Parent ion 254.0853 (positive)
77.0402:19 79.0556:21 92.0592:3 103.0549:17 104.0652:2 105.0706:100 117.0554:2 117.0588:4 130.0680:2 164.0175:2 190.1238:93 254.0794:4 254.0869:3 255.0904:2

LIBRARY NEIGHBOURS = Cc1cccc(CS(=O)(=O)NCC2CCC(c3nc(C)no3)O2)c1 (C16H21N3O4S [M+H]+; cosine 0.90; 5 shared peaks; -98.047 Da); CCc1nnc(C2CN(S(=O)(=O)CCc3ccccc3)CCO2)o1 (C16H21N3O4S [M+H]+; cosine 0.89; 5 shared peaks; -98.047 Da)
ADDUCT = [M+H-NH3]+
NEUTRAL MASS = 270.1038
FORMULA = C12H18N2O3S
DIAGNOSTIC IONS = 77.0402 = phenyl
SMILES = NCc1ccccc1CS(=O)(=O)N1CCOCC1
INSTRUMENT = Bruker timsTOF Pro 2
COLLISION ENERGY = stepped 20/40/60 eV
CCS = 147.6
